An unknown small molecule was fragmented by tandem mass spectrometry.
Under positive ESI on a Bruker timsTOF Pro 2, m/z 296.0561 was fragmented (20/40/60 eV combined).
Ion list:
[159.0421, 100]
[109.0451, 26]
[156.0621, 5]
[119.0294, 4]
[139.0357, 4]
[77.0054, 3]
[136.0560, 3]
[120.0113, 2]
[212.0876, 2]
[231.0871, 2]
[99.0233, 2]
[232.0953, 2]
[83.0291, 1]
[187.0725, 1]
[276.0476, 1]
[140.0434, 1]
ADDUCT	[M+H]+
NEUTRAL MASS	295.0490
PRECURSOR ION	C11H13F3NO3S+
FRAGMENTS	159.0421 C8H6F3+, 139.0357 C8H5F2+, 119.0294 C8H4F+, 109.0451 C7H6F+, 77.0054 C2H5OS+
FORMULA	C11H12F3NO3S
RDBE	5
GROUPS	amide; benzene ring; trifluoromethyl
SMILES	CC(C(N)=O)S(=O)(=O)Cc1cccc(C(F)(F)F)c1
